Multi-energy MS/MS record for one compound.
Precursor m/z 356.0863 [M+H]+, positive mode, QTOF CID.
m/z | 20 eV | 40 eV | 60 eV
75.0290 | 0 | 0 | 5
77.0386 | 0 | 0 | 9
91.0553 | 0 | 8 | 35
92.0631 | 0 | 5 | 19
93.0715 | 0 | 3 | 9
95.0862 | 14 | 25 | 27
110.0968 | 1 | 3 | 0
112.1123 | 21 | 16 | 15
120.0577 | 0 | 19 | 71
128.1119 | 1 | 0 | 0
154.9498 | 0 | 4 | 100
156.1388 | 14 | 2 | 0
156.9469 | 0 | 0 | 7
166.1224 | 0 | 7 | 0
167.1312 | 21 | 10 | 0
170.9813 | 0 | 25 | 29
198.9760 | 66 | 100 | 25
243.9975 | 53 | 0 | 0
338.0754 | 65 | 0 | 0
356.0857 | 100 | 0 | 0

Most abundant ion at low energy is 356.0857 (C16H23BrNO3+); at high energy it is 154.9498 (C6H4Br+).
Q: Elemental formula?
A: C16H22BrNO3
Q: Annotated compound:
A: 2-(4-bromophenoxy)-N-[2-(hydroxymethyl)cyclohexyl]propanamide
Q: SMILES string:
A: CC(Oc1ccc(Br)cc1)C(=O)NC1CCCCC1CO
